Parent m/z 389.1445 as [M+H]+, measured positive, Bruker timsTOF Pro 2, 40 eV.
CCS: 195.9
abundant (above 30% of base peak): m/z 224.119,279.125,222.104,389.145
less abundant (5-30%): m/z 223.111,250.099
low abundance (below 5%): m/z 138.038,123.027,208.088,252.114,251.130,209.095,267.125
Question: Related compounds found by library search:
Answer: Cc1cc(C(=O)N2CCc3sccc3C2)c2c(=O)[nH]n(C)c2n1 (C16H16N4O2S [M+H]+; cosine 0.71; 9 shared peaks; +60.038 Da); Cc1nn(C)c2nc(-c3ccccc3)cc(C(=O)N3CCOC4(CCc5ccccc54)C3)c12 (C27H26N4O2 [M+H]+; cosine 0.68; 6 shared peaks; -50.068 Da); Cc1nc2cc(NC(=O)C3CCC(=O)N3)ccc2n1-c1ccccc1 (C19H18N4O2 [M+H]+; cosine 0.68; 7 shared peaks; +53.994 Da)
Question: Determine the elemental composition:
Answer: C22H20N4OS
Question: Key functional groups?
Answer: amide, benzene ring, pyridine, thiophene, pyrazole
Question: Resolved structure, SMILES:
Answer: n1(C)nc(C)c2c(C(=O)N3CCc4sccc4C3)cc(-c3ccccc3)nc21
Question: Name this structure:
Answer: 1,3-dimethyl-6-phenyl-4-{4H,5H,6H,7H-thieno[3,2-c]pyridine-5-carbonyl}-1H-pyrazolo[3,4-b]pyridine
